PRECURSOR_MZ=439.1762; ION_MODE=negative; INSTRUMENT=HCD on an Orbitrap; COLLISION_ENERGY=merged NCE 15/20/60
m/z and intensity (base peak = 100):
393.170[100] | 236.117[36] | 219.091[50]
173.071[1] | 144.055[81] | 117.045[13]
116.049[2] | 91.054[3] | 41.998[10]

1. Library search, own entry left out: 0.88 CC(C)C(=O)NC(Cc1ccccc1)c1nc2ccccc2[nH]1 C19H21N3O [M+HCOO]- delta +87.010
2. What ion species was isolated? [M+HCOO]-
3. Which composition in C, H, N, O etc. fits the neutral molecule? C25H22N4O
4. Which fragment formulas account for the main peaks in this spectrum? 393.170 C25H21N4O-; 236.117 C15H14N3-; 219.091 C15H11N2-; 144.055 C8H6N3-; 117.045 C7H5N2-
5. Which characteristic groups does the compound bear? amide; benzene ring; indole; imidazole
6. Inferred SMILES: C(c1ccccc1)C(NC(=O)Cn1ccc2ccccc21)c1nc2ccccc2[nH]1
